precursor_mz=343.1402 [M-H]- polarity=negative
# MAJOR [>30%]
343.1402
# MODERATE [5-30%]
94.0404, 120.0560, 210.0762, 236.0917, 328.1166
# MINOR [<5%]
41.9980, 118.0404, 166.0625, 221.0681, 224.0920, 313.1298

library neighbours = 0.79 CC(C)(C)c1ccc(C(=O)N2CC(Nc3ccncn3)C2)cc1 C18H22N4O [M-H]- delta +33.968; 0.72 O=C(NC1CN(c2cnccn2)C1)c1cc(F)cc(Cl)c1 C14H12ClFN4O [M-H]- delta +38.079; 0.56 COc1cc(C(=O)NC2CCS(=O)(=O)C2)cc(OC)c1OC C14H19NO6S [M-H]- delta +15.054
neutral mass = 344.1485
formula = C17H20N4O4
precursor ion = C17H19N4O4-
diagnostic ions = 41.9980 = cyanate
smiles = C(=O)(NC1CN(c2cnccn2)C1)c1cc(OC)c(OC)c(OC)c1
instrument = Orbitrap ID-X
collision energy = 20% (normalized)
